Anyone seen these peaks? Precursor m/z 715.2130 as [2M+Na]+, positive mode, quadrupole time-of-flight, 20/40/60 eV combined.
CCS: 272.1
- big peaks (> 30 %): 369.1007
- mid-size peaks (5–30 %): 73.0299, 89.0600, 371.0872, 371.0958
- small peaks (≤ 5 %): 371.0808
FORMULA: C16H16ClFN6
PRECURSOR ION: C32H32Cl2F2N12Na+
SMILES: Cc1cc(N)n(-c2cc(N(C)Cc3c(F)cccc3Cl)ncn2)n1
